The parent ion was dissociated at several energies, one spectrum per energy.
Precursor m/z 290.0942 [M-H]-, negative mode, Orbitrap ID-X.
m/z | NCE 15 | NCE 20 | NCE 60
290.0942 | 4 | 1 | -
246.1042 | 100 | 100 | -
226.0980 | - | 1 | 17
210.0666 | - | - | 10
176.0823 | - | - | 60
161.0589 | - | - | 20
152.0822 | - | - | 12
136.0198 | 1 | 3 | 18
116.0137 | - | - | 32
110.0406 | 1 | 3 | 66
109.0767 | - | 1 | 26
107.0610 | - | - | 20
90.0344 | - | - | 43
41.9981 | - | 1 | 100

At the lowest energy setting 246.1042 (C13H13FN3O-) is the base peak; at the highest, 41.9981 (CNO-) is.
Elemental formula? C14H14FN3O3. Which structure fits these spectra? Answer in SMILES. Cc1nn(C)c(C)c1C(=O)Nc1ccc(F)c(C(=O)O)c1. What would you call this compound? 2-fluoro-5-(1,3,5-trimethyl-1H-pyrazole-4-amido)benzoic acid.
